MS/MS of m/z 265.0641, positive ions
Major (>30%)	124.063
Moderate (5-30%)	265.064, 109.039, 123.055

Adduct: [M+H]+
Neutral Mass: 264.0569
Formula: C12H12N2O3S
Groups: methoxy, sulfonamide, benzene ring, pyridine
Smiles: COc1ccc(NS(=O)(=O)c2ccccc2)cn1
Instrument: Orbitrap ID-X
Collision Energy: NCE 30%
